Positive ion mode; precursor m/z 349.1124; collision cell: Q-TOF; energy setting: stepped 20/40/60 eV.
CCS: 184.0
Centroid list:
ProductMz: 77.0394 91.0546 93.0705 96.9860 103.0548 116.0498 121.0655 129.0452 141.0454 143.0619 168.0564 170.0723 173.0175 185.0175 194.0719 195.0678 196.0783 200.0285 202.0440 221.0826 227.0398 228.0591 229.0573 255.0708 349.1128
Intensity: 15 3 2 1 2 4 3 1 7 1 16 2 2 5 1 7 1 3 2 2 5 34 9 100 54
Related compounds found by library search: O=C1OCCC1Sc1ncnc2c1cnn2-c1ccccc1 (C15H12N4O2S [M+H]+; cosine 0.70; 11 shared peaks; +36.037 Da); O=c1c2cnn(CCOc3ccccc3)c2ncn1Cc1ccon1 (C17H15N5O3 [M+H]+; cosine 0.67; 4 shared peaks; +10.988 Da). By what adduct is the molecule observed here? [M+H]+. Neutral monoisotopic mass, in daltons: 348.1045. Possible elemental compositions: C19H16N4OS (+1.8 ppm), C14H11F3N8 (-2.2 ppm), C13H23F3O3S2 (+3.0 ppm), C16H20N4OS2 (-7.8 ppm); 98 CHNOPSFCl formulas within 10 ppm. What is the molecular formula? C19H16N4OS. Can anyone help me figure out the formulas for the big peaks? 255.0708 C13H11N4S+, 227.0398 C11H7N4S+, 195.0678 C11H7N4+, 91.0546 C7H7+, 77.0394 C6H5+. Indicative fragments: 77.0394 = phenyl. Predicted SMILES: c1ccc(OCCSc2ncnc3c2cnn3-c2ccccc2)cc1.
